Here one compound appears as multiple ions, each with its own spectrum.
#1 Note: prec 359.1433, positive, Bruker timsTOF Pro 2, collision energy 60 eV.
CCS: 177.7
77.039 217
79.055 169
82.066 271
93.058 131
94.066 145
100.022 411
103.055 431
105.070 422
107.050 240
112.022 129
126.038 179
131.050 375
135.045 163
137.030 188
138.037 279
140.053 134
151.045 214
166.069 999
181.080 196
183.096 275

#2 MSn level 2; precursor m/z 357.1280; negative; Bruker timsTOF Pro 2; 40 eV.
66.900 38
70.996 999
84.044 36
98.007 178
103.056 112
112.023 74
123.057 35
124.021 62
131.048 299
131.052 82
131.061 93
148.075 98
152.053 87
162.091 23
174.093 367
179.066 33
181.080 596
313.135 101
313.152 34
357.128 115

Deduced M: 358.1360 from 359.1433 as [M+H]+; 358.1353 from 357.1280 as [M-H]-.
Predicted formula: C19H22N2O3S. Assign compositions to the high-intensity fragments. from the [M+H]+ precursor, 166.069 C9H12NS+, 131.050 C9H7O+, 105.070 C8H9+, 103.055 C8H7+, 100.022 C4H6NS+. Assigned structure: Cc1csc(C2CCN(C(=O)CCc3ccc(C(=O)O)cc3)CC2)n1.
